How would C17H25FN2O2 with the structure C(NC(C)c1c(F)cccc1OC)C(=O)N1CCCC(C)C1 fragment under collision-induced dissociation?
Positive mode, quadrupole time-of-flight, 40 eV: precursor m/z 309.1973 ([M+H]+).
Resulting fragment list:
strong (>30%): 103.0549 153.0715
medium (5-30%): 100.1129 123.0611 133.0654 138.0480 157.1342
weak (<5%): 77.0395
CCS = 175.5
